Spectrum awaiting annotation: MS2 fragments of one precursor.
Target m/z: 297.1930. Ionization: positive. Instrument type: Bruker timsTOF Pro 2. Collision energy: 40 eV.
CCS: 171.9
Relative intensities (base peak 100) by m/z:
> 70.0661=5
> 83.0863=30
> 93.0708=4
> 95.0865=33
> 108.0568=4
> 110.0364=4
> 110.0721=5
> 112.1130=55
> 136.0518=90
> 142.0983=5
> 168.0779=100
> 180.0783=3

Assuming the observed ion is [M+H]+, M is 297.1930 - 1.0073 = 296.1857 Da.
13 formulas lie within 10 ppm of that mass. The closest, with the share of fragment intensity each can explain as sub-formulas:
C11H25FN4O4 -0.9 ppm, 89%
C12H29N2O4P -2.6 ppm, 89%
C14H24N4O3 +3.0 ppm, 100%
Formula C14H24N4O3 matches the most product ion signal (+3.0 ppm, 5 rings plus double bonds).
Can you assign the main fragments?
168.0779 C7H10N3O2+, loss of C7H15NO
142.0983 C6H12N3O+, loss of C8H13NO2
136.0518 C6H6N3O+, loss of C8H19NO2
112.1130 C7H14N+, loss of C7H11N3O3
110.0721 C5H8N3+, loss of C9H17NO3
95.0865 C7H11+, loss of C7H14N4O3
83.0863 C6H11+, loss of C8H14N4O3
Which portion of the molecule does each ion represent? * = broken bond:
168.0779 *C(=O)Nc1ccn(CCOC)n1
142.0983 *Nc1ccn(CCOC)n1
136.0518 *CCn1ccc(NC(*)=O)n1
112.1130 *N1CCCC(*)(C)CC1
Conclusion: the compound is COCCn1ccc(NC(=O)N2CCCC(C)(O)CC2)n1, formula C14H24N4O3.
